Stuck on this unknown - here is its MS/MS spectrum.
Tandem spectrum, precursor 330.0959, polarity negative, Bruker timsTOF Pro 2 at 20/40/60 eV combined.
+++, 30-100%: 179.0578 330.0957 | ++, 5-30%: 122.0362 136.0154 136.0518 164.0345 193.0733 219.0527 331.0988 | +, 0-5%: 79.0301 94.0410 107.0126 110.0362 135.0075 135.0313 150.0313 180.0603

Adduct [M-H]- -> M = 330.0959 + 1.0073 = 331.1032 Da
Elemental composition C13H13N7O4 (+0.8 ppm, RDBE 11), picked from 62 formulas within 10 ppm.
Going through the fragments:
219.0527 C9H7N4O3-, loss of C4H5N3O
179.0578 C7H7N4O2-, loss of C6H5N3O2
136.0518 C6H6N3O-, loss of C7H6N4O3
136.0154 C5H2N3O2-, loss of C8H10N4O2
122.0362 C5H4N3O-, loss of C8H8N4O3
Observed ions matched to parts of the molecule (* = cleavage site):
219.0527 *C(=O)Cn1cnc2c1c(=O)n(C)c(=O)n2C
179.0578 *n1cnc2c1c(=O)n(C)c(=O)n2C
136.0518 *CC(=O)Nc1ccc(*)nn1
136.0154 *C(=O)Nc1ccc(O)nn1
Match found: C13H13N7O4 / n1cn(CC(=O)Nc2ccc(O)nn2)c2c(=O)n(C)c(=O)n(C)c12
